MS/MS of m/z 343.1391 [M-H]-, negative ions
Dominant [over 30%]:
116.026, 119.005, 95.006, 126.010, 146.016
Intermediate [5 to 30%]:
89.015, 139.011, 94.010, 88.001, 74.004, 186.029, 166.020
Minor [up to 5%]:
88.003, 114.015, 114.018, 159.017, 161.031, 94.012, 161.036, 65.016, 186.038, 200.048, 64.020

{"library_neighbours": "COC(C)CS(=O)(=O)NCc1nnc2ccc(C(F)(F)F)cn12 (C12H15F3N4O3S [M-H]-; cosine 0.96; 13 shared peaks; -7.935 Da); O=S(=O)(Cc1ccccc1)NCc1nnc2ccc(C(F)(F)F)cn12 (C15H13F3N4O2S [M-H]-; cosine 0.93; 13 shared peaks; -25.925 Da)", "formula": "C15H19F3N4O2", "fragments": "186.029 C7H3F3N3-, 166.020 C7H2F2N3-, 146.016 C7HFN3-, 116.026 C6H2N3-", "rdbe": "7", "smiles": "CCC(C)C(OC)C(=O)NCc1nnc2ccc(C(F)(F)F)cn12", "instrument": "Bruker timsTOF Pro 2", "collision_energy": "60 eV", "ccs": "173.8"}
